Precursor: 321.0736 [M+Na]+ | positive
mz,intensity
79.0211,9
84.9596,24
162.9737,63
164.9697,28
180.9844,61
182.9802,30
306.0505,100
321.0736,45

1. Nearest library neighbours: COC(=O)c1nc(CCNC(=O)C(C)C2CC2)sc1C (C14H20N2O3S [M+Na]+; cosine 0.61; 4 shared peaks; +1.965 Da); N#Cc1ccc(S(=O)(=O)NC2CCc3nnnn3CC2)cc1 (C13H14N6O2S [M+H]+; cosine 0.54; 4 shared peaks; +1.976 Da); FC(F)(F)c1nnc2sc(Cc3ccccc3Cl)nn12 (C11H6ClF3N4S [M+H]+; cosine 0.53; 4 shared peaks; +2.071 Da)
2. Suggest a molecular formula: C17H14O5
3. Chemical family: O-methylated flavonoids
4. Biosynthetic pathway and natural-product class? Shikimates and Phenylpropanoids; Flavonoids
5. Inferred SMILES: COc1cc2oc(-c3ccccc3)cc(=O)c2c(O)c1OC
6. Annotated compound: Mosloflavone
7. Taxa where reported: Muntingia calabura, Mosla soochowensis and 4 more
8. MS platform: Orbitrap ID-X
9. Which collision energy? 30% (normalized)
